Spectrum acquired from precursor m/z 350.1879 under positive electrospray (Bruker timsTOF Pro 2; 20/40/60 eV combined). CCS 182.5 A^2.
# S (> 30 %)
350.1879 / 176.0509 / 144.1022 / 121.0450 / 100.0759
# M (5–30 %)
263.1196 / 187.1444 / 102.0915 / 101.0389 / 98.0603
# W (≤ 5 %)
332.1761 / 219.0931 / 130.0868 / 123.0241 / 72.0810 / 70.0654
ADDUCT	[M+H]+
CANDIDATE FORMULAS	C18H24FN3O3 (+1.3 ppm), C13H22F3N7O (-9.1 ppm), C16H32NO3PS (-9.8 ppm); 38 CHNOPSFCl formulas within 10 ppm
FORMULA	C18H24FN3O3
GROUPS	alcohol; tertiary amine; benzene ring; morpholine; aryl fluoride
SMILES	CN(Cc1ncc(-c2ccccc2F)o1)CC(O)CN1CCOCC1
